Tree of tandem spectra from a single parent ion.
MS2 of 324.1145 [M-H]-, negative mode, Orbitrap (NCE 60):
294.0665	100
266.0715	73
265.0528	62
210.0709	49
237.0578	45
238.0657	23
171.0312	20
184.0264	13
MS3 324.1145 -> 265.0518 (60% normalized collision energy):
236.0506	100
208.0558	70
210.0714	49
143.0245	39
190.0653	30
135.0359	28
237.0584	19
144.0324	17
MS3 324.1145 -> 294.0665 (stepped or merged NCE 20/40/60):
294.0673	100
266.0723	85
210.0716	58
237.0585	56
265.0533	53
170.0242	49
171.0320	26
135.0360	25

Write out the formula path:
C18H15FN3O2- -(C2H6)-> C16H9FN3O2-
- Composition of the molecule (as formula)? C18H16FN3O2
- Can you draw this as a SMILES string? c1(OC)cc2c(cc1OC)-c1[nH]nc(Nc3cccc(F)c3)c1C2
